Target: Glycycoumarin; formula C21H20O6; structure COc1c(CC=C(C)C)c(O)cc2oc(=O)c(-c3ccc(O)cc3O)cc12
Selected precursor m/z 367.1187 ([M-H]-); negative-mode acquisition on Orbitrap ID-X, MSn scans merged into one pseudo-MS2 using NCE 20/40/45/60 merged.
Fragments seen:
145.029 <5%> "C9H5O2-"; 148.016 <3%>; 173.024 <7%> "C10H5O3-"; 201.019 <9%> "C11H5O4-"; 203.071 <14%>; 225.055 <4%> "C14H9O3-"
237.055 <3%> "C15H9O3-"; 241.050 <3%> "C14H9O4-"; 253.050 <4%> "C15H9O4-"; 256.037 <14%> "C14H8O5-"; 265.050 <8%> "C16H9O4-"; 267.029 <4%> "C15H7O5-"
269.045 <6%> "C15H9O5-"; 281.044 <12%> "C16H9O5-"; 284.031 <10%> "C15H8O6-"; 297.039 <34%> "C16H9O6-"; 309.039 <81%>; 337.070 <4%> "C19H13O6-"
367.117 <100%> "C21H19O6-"
